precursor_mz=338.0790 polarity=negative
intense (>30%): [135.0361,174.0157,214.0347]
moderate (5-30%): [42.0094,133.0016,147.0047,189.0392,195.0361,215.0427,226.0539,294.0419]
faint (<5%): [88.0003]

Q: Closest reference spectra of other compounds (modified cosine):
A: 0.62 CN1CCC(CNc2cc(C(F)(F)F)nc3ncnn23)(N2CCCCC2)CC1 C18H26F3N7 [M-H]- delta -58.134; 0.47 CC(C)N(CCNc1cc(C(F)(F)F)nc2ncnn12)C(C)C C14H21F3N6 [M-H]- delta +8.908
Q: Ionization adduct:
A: [M-H]-
Q: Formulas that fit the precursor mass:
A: C11H18ClF4NO4 (+0.7 ppm), C10H10F5N7O (-1.2 ppm), C13H9F4N7 (+2.1 ppm); 38 CHNOPSFCl formulas within 5 ppm
Q: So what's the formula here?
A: C13H9F4N7
Q: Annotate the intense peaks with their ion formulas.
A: 294.0419 C12H4F4N5-, 226.0539 C11H5FN5-
Q: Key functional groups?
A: benzene ring, pyrimidine, trifluoromethyl, aryl fluoride
Q: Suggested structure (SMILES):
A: CNc1ncc(-c2nnnn2-c2ccc(F)cc2)c(C(F)(F)F)n1
Q: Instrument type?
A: Orbitrap ID-X
Q: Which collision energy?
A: NCE 60%
